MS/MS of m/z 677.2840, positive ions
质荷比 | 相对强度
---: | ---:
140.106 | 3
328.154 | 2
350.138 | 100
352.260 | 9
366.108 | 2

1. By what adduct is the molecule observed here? [2M+Na]+
2. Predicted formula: C19H21NO4
3. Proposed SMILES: CCN(C(=O)c1ccc(OCC(=O)O)cc1)c1cc(C)cc(C)c1
4. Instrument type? Bruker timsTOF Pro 2
5. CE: 40 eV
6. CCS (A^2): 268.2
